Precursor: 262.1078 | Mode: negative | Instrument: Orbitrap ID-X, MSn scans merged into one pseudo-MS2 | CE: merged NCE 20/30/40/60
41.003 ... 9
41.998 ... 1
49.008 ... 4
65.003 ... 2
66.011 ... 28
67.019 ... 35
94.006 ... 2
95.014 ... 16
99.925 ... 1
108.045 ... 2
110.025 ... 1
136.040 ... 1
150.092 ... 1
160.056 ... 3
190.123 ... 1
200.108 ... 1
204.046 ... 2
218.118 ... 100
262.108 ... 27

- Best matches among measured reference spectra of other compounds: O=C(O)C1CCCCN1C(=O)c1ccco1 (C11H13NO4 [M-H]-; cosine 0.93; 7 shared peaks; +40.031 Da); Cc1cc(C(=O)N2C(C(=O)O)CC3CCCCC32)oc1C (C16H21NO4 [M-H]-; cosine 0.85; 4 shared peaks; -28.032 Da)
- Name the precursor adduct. [M-H]-
- Which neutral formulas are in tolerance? C9H18ClN5O2 (+0.7 ppm), C15H18FNS (+2.6 ppm), C14H17NO4 (-2.6 ppm), C5H16F3N7S (+4.1 ppm); 8 CHNOPSFCl formulas within 5 ppm
- What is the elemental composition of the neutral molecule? C14H17NO4
- NEUTRAL_LOSSES: CO2 (carbon dioxide) to 218.118
- Best-matching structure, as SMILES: O=C(O)C1CC2CCCCC2N1C(=O)c1ccco1
